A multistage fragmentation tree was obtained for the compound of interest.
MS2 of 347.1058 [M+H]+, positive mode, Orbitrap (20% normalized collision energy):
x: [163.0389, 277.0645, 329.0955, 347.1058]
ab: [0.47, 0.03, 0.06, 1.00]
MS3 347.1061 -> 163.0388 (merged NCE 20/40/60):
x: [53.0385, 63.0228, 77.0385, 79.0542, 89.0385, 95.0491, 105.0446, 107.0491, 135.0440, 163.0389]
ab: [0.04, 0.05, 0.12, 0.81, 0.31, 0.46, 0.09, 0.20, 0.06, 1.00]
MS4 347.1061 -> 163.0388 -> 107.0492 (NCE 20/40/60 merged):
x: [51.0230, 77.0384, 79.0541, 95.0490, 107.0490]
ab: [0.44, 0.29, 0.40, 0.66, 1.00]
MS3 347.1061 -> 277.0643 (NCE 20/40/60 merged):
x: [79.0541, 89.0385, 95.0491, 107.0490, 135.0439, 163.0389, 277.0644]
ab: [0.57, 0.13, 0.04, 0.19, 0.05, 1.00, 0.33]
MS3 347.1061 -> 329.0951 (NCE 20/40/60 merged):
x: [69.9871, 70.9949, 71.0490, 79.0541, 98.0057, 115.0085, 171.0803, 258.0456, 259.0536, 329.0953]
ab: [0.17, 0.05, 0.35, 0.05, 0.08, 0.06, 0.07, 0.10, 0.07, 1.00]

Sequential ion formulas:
C17H19N2O4S+ -(C8H12N2OS)-> C9H7O3+ -(C2O2)-> C7H7O+
C17H19N2O4S+ -(C4H6O)-> C13H13N2O3S+
C17H19N2O4S+ -(H2O)-> C17H17N2O3S+
Formula	C17H18N2O4S
Smiles	O=C(O)Cc1cccc(C(=O)Nc2ncc(CC3CCCO3)s2)c1
